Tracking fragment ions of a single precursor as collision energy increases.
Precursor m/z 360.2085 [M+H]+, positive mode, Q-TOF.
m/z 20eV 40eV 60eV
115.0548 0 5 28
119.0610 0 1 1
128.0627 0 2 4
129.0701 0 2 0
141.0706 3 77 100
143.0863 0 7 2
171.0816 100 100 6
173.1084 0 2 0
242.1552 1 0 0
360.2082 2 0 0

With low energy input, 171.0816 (C12H11O+) is the prominent product ion; with high energy input, 141.0706 (C11H9+) is.
formula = C23H25N3O
smiles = COc1ccc2ccccc2c1CNC(c1nc2ccccc2[nH]1)C(C)C
